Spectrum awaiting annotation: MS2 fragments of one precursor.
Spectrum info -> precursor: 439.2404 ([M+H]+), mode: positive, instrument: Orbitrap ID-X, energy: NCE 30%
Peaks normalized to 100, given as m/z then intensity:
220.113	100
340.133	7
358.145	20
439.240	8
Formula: C26H31FN2O3
Rdbe: 12
Groups: amide, benzene ring, piperidine, aryl fluoride
Name: 1-(2-FLUOROBENZOYL)-3-{[4-(4-METHYLPIPERIDINE-1-CARBONYL)PHENOXY]METHYL}PIPERIDINE
Smiles: CC1CCN(C(=O)c2ccc(OCC3CCCN(C(=O)c4ccccc4F)C3)cc2)CC1
